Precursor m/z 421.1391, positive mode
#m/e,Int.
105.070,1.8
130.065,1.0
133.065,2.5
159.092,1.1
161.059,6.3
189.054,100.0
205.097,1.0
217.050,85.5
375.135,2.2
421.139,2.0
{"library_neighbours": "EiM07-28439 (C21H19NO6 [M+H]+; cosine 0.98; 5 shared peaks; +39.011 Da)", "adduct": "[M+H]+", "neutral_mass": "420.1321", "candidate_formulas": "C23H20N2O6 (-0.7 ppm), C22H26FO3PS (-1.4 ppm), C17H29N2O4PS2 (+2.8 ppm), C12H22F6N2O7 (-3.1 ppm), C26H19F3O2 (-4.5 ppm); 107 CHNOPSFCl formulas within 5 ppm", "formula": "C23H20N2O6", "rdbe": "15", "smiles": "Cc1c(CC(=O)NC(Cc2c[nH]c3ccccc23)C(=O)O)c(=O)oc2cc(O)ccc12", "name": "EiM07-20340", "instrument": "Orbitrap ID-X", "collision_energy": "NCE 15/20/60 merged"}
